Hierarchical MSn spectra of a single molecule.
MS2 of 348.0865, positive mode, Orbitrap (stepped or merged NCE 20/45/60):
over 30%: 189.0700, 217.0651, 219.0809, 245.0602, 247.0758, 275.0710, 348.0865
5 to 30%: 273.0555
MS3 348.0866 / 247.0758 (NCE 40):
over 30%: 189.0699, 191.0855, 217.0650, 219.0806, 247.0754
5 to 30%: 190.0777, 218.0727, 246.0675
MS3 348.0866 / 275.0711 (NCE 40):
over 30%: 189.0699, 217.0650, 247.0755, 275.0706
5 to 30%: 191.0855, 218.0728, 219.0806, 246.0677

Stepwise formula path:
C20H14NO5+, minus C3H3NO3 gives C17H11O2+
C20H14NO5+, minus C2H3NO2 gives C18H11O3+
- Adduct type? [M+H]+
- Elemental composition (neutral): C20H13NO5
- Top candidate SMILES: O=C1NCc2c1cc1ccc3c(c1c2-c1ccc2c(c1)OCO2)OCO3
- Annotated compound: Helioxanthin derivative 5-4-2
